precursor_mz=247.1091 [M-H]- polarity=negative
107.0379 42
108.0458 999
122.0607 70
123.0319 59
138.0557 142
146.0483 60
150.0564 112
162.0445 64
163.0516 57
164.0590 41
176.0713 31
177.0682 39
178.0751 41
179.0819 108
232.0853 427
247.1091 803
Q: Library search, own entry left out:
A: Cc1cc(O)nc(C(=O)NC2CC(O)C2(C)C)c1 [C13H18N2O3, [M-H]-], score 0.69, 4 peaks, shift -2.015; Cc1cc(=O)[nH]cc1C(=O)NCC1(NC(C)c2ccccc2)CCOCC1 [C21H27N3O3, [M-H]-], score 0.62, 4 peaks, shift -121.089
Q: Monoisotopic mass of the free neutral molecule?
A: 248.1161
Q: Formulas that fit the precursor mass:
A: C13H16N2O3 (+1.1 ppm), C12H21ClO3 (-6.2 ppm), C13H19ClF2 (+8.2 ppm); 11 CHNOPSFCl formulas within 10 ppm
Q: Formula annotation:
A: C13H16N2O3
Q: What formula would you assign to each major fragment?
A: 232.0853 C12H12N2O3-, 138.0557 C7H8NO2-, 108.0458 C6H6NO-
Q: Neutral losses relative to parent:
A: CH3 (a methyl radical) to 232.0853
Q: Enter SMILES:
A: Oc1cc(C)cc(C(=O)N2CC(O)(C3CC3)C2)n1
Q: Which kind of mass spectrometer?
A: Bruker timsTOF Pro 2
Q: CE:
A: stepped 20/40/60 eV
Q: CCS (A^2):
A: 159.0
